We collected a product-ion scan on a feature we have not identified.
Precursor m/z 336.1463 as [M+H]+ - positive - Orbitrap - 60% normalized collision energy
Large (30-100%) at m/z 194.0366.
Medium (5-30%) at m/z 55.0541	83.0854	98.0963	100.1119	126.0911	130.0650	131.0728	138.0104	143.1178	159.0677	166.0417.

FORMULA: C17H22ClN3O2
SMILES: CC1CCCN(C(=O)NC2CC(=O)N(c3ccc(Cl)cc3)C2)C1
